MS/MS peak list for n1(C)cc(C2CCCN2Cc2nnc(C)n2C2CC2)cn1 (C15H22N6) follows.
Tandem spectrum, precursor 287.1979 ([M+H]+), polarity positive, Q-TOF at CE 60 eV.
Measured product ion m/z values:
91.055 51
92.050 49 C6H6N+
93.058 76 C6H7N+
94.066 176 C6H8N+
95.061 999 C5H7N2+
106.066 51 C7H8N+
108.081 93 C7H10N+
118.066 44 C8H8N+
119.061 74 C7H7N2+
120.068 89 C7H8N2+
133.077 89 C8H9N2+
135.092 384 C8H11N2+
Ion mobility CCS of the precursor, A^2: 238.6
